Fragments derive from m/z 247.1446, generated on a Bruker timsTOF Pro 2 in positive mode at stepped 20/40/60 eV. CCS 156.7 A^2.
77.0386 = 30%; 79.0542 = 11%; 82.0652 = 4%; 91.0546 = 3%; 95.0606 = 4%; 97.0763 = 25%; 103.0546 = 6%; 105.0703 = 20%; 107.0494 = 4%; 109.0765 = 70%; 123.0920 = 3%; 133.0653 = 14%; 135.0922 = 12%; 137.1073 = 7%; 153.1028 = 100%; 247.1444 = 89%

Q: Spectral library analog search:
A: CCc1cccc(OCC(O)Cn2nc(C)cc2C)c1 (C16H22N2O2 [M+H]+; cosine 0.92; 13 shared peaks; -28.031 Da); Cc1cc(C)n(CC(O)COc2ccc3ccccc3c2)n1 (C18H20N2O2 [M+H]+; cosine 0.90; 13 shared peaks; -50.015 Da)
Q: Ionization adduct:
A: [M+H]+
Q: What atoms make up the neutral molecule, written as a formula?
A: C14H18N2O2
Q: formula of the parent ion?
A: C14H19N2O2+
Q: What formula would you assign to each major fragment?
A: 153.1028 C8H13N2O+; 109.0765 C6H9N2+; 105.0703 C8H9+; 97.0763 C5H9N2+; 77.0386 C6H5+
Q: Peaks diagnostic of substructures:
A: 77.0386 = phenyl
Q: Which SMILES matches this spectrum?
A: Cc1cc(C)n(CC(O)COc2ccccc2)n1
Q: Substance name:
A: 1-(3,5-dimethyl-1H-pyrazol-1-yl)-3-phenoxypropan-2-ol
